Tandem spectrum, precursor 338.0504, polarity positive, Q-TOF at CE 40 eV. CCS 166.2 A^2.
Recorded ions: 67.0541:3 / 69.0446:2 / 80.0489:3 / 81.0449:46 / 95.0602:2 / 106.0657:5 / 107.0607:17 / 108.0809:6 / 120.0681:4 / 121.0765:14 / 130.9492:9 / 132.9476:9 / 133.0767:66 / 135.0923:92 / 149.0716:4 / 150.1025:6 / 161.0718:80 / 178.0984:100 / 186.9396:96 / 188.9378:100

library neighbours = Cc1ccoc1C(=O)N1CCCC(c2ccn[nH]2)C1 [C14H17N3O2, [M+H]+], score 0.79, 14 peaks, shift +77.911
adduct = [M+H]+
neutral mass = 337.0426
formula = C14H16BrN3O2
smiles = o1c(Br)cc(C)c1C(=O)N1CCCC(c2ccn[nH]2)C1
